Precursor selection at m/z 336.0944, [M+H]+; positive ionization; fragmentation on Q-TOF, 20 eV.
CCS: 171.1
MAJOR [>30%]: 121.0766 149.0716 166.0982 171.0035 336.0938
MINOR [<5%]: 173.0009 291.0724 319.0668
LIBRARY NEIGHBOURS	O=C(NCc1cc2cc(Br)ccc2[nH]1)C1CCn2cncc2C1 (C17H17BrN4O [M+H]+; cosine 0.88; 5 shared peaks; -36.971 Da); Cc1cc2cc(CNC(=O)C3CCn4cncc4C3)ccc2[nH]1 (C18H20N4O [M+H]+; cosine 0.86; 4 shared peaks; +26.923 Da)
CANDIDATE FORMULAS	C19H11F2N3O (+0.3 ppm), C12H21Cl2F2NO3 (+1.4 ppm), C16H18ClN3OS (+3.6 ppm), C13H14ClN7O2 (-7.8 ppm); 82 CHNOPSFCl formulas within 10 ppm
FORMULA	C16H18ClN3OS
SMILES	Cc1nccc(CCC(=O)NC2CCCc3sc(Cl)cc32)n1
